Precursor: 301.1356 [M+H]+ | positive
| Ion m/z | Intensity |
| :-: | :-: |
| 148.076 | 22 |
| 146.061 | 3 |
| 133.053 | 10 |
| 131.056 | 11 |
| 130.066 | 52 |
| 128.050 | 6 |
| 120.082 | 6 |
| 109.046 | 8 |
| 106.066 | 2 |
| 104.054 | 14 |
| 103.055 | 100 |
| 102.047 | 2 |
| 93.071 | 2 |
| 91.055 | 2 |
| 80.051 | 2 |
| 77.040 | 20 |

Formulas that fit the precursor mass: C18H21O2P (+1.4 ppm), C17H17FN2O2 (+3.1 ppm), C20H16N2O (+6.9 ppm), C14H18F6 (-9.8 ppm); 37 CHNOPSFCl formulas within 10 ppm. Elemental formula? C17H17FN2O2. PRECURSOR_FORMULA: C17H18FN2O2+. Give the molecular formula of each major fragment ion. 109.046 C7H6F+. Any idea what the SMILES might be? O=C(Cc1cccc(F)c1)NC1CCCc2[nH]c(=O)ccc21. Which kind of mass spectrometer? Bruker timsTOF Pro 2. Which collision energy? 60 eV. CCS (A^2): 171.4.
